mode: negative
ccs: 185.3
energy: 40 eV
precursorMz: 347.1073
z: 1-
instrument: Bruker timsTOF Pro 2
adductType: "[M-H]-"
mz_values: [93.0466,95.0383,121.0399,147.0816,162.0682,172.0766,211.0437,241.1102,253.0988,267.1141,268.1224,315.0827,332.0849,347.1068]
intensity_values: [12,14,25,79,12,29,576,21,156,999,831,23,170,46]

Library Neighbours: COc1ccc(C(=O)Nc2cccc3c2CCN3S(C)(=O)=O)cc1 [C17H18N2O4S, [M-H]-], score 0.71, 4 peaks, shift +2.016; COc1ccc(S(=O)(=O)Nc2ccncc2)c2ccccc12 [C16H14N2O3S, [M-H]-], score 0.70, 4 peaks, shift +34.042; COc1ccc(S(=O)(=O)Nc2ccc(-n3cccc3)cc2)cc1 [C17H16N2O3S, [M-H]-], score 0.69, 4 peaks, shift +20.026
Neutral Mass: 348.1144
Formula: C17H20N2O4S
Fragments: 332.0849 C16H16N2O4S-; 211.0437 C10H11O3S-; 147.0816 C10H11O-
Rdbe: 9
Smiles: c1(S(=O)(=O)Nc2nc(C)ccc2OC)ccc2c(c1)CC(C)(C)O2
